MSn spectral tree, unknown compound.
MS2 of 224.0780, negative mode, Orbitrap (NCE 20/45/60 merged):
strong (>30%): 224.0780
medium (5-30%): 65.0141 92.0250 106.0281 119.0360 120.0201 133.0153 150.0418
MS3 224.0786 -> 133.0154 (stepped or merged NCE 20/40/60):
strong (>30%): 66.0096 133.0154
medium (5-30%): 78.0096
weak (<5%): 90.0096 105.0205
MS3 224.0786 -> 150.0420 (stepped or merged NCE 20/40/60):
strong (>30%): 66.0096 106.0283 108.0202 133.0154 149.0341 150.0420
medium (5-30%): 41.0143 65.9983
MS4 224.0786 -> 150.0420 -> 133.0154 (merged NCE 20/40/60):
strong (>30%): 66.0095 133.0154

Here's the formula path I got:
C8H10N5O3- -(C3H9NO2)-> C5HN4O-
C8H10N5O3- -(C3H6O2)-> C5H4N5O- -(H3N)-> C5HN4O-
Adduct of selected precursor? [M-H]-
Formula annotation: C8H11N5O3
Chemical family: Imidazopyrimidines / Purines and purine derivatives
Compound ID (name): acyclovir
Proposed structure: Nc1nc(=O)c2ncn(COCCO)c2[nH]1
